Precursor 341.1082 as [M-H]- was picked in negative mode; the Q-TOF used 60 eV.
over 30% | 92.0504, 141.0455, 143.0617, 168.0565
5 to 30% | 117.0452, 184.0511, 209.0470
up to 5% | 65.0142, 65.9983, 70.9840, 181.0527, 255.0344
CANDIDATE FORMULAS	C17H18N4O2S (+1.3 ppm), C16H20ClFN2O3 (+2.4 ppm), C20H20FO2P (-8.8 ppm); 77 CHNOPSFCl formulas within 10 ppm
FORMULA	C17H18N4O2S
GROUPS	thioether; benzene ring; pyrazole; pyrimidine
SMILES	O=c1[nH]c(SCC2CCOCC2)nc2c1cnn2-c1ccccc1
